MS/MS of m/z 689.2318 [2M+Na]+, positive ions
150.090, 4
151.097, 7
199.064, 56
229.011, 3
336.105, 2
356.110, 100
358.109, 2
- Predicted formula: C15H21F2NO3S
- RDBE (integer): 5
- Functional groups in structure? amide; benzene ring
- Candidate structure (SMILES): c1c(CS(=O)C(C)C(=O)NC(C)(C)C)cccc1OC(F)F
- MS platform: Bruker timsTOF Pro 2
- Energy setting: 40 eV
- CCS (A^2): 257.3
